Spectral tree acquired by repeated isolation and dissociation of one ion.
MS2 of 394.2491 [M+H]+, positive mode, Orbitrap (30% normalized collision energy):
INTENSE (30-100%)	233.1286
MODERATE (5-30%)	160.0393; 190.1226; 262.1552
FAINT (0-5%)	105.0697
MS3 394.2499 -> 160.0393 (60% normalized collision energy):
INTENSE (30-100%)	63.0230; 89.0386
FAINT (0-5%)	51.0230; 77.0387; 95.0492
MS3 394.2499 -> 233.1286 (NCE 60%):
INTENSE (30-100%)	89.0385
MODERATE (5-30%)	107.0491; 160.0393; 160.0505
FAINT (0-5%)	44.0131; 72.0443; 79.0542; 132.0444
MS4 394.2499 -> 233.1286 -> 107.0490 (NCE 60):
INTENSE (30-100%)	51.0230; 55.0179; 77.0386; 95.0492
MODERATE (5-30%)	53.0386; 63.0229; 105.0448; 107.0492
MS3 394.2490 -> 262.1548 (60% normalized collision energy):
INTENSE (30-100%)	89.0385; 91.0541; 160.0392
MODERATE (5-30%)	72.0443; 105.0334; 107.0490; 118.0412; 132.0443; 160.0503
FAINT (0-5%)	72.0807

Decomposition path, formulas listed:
C24H32N3O2+ -(C15H26N2)-> C9H6NO2+
C24H32N3O2+ -(C11H15N)-> C13H17N2O2+ -(C6H10N2O)-> C7H7O+
C24H32N3O2+ -(C10H12)-> C14H20N3O2+
What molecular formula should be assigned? C24H31N3O2
Which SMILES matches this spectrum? CCN(CC)C(=O)c1ccc(CNC(=O)N2CC(C)(C)C2c2ccccc2)cc1
